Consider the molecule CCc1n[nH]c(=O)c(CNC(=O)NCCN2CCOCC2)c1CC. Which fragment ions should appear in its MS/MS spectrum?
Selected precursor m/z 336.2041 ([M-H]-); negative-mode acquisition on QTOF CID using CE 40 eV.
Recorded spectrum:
strong (>30%): 180.1141
medium (5-30%): 151.0881 164.0937
weak (<5%): 151.0753
